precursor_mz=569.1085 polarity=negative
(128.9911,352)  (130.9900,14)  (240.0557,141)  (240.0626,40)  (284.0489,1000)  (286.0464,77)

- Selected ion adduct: [2M-H]-
- Which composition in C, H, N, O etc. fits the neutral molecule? C13H13ClFNO3
- Interpreted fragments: 128.9911 C6H3ClF-
- Elucidated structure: CC1(C(=O)O)CCN(C(=O)c2ccc(Cl)cc2F)C1
- Instrument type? Bruker timsTOF Pro 2
- Collision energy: stepped 20/40/60 eV
- CCS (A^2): 225.2
